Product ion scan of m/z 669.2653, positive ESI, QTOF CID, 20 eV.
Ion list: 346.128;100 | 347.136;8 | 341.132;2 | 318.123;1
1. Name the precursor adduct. [2M+Na]+
2. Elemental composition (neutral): C17H17N5O2
3. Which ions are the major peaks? 346.128 C17H17N5NaO2+
